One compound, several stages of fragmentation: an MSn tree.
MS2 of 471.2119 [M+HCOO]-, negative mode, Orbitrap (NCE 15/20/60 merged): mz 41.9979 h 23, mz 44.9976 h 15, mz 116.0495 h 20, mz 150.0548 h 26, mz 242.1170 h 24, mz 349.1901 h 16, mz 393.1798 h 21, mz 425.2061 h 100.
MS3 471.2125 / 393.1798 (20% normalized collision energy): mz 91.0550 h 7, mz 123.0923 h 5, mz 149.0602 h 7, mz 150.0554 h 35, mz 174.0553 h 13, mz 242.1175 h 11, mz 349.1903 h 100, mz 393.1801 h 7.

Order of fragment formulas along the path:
C25H31N2O7-, minus C2H6O3 gives C23H25N2O4-
{"formula": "C24H30N2O5", "smiles": "c1cc(C(=O)NC(CC(C)C)C(=O)NC(Cc2ccccc2)C(=O)OC)ccc1OC"}
